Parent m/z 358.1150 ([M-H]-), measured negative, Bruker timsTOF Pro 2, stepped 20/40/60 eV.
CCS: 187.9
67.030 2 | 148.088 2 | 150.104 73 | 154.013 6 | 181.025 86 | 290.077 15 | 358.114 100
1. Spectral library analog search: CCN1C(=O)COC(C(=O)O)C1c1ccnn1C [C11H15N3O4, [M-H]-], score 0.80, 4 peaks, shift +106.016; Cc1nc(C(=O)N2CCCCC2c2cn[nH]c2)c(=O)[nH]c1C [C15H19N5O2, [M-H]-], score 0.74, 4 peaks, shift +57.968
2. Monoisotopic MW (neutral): 359.1216
3. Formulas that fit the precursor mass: C17H18FN5OS (+1.9 ppm), C13H26FNO5S2 (-3.8 ppm), C14H22N3O6P (-6.5 ppm), C10H20F6N3O2P (+7.1 ppm); 81 CHNOPSFCl formulas within 10 ppm
4. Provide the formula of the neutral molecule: C17H18FN5OS
5. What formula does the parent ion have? C17H17FN5OS-
6. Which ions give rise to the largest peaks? 290.077 C14H13FN3OS-, 181.025 C8H6FN2S-, 154.013 C7H5FNS-, 150.104 C8H12N3-
7. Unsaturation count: 11
8. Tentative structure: Cc1cc2sc(NC(=O)N3CCCCC3c3cc[nH]n3)nc2cc1F
9. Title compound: N-(5-fluoro-6-methyl-1,3-benzothiazol-2-yl)-2-(1H-pyrazol-3-yl)piperidine-1-carboxamide
